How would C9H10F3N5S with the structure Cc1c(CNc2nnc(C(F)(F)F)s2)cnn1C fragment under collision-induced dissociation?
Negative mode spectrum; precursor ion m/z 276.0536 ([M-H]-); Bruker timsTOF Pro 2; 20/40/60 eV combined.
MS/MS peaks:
109.0023 16
112.9678 3
138.9712 18
166.9769 41
167.9848 100
276.0542 41
